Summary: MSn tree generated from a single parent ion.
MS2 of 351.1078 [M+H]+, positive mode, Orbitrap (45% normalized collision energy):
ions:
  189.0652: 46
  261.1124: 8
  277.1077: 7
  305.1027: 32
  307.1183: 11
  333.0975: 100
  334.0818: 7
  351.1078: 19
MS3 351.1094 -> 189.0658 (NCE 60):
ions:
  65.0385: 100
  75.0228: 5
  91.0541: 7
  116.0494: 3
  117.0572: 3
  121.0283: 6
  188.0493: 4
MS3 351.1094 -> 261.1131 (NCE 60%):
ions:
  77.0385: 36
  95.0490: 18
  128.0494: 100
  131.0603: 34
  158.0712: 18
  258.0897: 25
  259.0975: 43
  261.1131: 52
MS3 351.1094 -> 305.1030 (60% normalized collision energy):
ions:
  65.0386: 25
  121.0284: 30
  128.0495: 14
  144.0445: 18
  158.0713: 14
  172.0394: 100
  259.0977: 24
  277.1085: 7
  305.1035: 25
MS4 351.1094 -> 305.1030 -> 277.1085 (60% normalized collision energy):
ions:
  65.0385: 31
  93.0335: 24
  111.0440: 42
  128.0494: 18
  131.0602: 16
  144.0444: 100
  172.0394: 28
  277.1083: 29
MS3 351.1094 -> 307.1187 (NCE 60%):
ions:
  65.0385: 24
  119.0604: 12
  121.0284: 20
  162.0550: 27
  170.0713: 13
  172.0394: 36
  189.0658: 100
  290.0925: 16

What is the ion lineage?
C18H15N4O4+ -(C2H2O4)-> C16H13N4+
C18H15N4O4+ -(CH2O2)-> C17H13N4O2+ -(CO)-> C16H13N4O+
C18H15N4O4+ -(CO2)-> C17H15N4O2+
Q: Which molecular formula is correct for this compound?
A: C18H14N4O4
Q: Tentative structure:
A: O=C(O)c1ccc(Nc2nccc(Nc3cccc(C(=O)O)c3)n2)cc1
